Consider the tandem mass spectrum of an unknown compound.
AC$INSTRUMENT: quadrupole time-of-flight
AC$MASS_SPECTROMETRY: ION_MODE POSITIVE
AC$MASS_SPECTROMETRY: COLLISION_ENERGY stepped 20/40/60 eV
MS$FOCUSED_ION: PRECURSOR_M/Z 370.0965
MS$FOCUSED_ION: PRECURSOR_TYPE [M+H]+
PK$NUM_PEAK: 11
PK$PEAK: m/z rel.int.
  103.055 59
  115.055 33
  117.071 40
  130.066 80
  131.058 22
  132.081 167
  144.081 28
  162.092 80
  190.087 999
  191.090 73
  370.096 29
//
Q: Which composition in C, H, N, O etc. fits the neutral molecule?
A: C19H16ClN3O3
Q: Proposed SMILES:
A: c1ccc(-c2noc(CN3Cc4ccccc4C(C(=O)O)C3)n2)cc1Cl
